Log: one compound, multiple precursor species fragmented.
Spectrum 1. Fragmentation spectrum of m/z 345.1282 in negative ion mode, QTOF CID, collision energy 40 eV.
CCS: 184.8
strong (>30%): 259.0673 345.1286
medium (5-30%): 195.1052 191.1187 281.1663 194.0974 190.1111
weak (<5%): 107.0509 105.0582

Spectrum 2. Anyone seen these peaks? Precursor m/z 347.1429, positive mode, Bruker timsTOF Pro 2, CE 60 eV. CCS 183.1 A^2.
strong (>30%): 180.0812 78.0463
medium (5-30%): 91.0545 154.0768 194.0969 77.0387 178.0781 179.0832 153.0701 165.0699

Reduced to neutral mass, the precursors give 346.1355 from 345.1282 as [M-H]-, 346.1356 from 347.1429 as [M+H]+.
FORMULA	C18H22N2O3S
FRAGMENTS	from the [M+H]+ precursor, 91.0545 C7H7+; 78.0463 C6H6+; 77.0387 C6H5+
SMILES	Cc1cccc(S(=O)(=O)Nc2cccc(CN3CCOCC3)c2)c1
NAME	3-methyl-N-{3-[(morpholin-4-yl)methyl]phenyl}benzene-1-sulfonamide
